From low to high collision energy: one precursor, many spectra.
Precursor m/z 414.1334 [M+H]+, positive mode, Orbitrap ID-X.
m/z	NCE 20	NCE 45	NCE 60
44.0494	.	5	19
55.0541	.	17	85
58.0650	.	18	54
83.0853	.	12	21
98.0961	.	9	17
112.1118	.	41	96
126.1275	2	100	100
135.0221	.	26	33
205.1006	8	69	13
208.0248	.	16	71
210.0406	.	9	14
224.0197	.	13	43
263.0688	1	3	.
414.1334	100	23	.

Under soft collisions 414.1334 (C18H28N3O2S3+) leads; under hard collisions 126.1275 (C8H16N+) leads.
Question: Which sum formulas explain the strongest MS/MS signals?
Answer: 210.0406 C10H12NS2+; 208.0248 C10H10NS2+; 205.1006 C8H17N2O2S+; 135.0221 C3H7N2O2S+; 126.1275 C8H16N+; 112.1118 C7H14N+; 98.0961 C6H12N+; 83.0853 C6H11+
Question: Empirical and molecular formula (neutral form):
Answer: C18H27N3O2S3
Question: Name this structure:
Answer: N-[2-(2-METHYLPIPERIDIN-1-YL)ETHYL]-5-[4-(PROPAN-2-YL)-1,3-THIAZOL-2-YL]THIOPHENE-2-SULFONAMIDE
Question: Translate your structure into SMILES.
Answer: CC(C)c1csc(-c2ccc(S(=O)(=O)NCCN3CCCCC3C)s2)n1
